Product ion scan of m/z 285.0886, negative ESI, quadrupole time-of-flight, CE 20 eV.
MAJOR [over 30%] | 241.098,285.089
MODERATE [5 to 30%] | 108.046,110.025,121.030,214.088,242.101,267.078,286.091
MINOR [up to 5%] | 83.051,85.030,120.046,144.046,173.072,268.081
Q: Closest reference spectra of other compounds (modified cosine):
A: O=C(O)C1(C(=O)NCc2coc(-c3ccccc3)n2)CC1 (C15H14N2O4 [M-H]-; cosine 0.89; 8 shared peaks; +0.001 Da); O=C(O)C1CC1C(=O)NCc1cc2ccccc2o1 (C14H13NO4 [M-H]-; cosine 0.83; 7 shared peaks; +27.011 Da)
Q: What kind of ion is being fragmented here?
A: [M-H]-
Q: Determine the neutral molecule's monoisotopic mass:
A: 286.0954
Q: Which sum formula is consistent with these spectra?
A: C15H14N2O4
Q: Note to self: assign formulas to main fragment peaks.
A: 267.078 C15H11N2O3-, 241.098 C14H13N2O2-, 214.088 C13H12NO2-, 110.025 C5H4NO2-, 108.046 C6H6NO-
Q: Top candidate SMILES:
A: c1(-c2nc(CNC(=O)C3CC3C(=O)O)co2)ccccc1
Q: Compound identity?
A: 2-{[(2-phenyl-1,3-oxazol-4-yl)methyl]carbamoyl}cyclopropane-1-carboxylic acid
